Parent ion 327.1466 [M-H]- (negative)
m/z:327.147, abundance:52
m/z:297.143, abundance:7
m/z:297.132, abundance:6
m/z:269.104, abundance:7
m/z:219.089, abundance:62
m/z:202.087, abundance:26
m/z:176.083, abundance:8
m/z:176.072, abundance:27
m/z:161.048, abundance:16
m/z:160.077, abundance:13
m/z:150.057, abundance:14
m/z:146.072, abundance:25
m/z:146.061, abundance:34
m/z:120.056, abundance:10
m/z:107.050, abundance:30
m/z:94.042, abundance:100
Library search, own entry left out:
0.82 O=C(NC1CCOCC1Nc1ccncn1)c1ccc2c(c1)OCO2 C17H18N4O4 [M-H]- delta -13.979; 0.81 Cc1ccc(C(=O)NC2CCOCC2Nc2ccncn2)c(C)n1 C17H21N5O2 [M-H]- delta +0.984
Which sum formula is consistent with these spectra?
C17H20N4O3
Enter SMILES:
O=C(NC1CCOCC1Nc1ccncn1)c1cccc(CO)c1
Q: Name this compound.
3-(hydroxymethyl)-N-[(3S,4S)-3-[(pyrimidin-4-yl)amino]oxan-4-yl]benzamide
Which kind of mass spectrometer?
Bruker timsTOF Pro 2
Energy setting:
40 eV
CCS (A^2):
181.6
